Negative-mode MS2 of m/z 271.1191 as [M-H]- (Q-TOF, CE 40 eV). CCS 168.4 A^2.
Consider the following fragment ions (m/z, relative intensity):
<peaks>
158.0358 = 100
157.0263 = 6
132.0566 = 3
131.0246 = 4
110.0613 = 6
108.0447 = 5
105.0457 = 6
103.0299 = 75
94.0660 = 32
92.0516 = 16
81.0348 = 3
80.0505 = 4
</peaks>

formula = C14H16N4O2
smiles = C1(CO)C2CN(C(=O)Nc3cnn4ccccc34)CC12
